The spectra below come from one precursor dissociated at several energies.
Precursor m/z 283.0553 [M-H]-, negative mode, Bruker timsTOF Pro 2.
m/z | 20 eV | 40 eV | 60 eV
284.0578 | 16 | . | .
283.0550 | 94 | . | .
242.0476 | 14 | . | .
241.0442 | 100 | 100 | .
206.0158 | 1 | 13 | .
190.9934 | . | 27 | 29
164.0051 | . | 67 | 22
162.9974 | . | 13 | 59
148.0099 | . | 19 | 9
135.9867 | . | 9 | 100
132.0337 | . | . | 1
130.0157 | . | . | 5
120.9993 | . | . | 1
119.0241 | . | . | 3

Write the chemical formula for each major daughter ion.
241.0442 C13H9N2OS-; 206.0158 C9H6N2O2S-; 190.9934 C8H3N2O2S-; 164.0051 C7H4N2OS-; 162.9974 C7H3N2OS-; 148.0099 C7H4N2S-
Formula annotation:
C15H12N2O2S
SMILES:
CC(=O)Nc1nc2ccc(Oc3ccccc3)cc2s1
